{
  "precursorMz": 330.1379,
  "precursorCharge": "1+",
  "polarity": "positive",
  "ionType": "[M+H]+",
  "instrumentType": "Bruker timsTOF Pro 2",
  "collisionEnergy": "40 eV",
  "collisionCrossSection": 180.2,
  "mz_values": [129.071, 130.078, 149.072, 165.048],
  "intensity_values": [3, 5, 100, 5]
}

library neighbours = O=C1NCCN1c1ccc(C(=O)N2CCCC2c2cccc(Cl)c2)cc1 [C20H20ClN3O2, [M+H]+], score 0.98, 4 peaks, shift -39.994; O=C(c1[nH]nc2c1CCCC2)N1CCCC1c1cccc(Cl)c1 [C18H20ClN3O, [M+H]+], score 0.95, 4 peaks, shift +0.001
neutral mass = 329.1295
candidate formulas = C18H20ClN3O (+3.4 ppm), C11H23NO10 (-4.8 ppm), C11H14F3N9 (-5.5 ppm), C16H24FNOS2 (+7.0 ppm); 42 CHNOPSFCl formulas within 10 ppm
formula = C18H20ClN3O
precursor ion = C18H21ClN3O+
fragments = 165.048 C10H10Cl+, 149.072 C8H9N2O+, 130.078 C10H10+, 129.071 C10H9+
smiles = O=C(c1[nH]nc2c1CCCC2)N1CCCC1c1ccc(Cl)cc1
